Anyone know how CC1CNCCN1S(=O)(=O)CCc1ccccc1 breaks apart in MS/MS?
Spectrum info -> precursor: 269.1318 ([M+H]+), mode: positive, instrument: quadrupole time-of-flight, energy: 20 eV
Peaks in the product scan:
s [above 30% of base peak]: [105.070 [C8H9+] 269.132 [C13H21N2O2S+]]
m [5-30%]: [85.077 [C4H9N2+] 100.100 [C5H12N2+] 101.108 [C5H13N2+] 205.170]
w [below 5%]: [99.092 [C5H11N2+]]
Collision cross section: 162.4
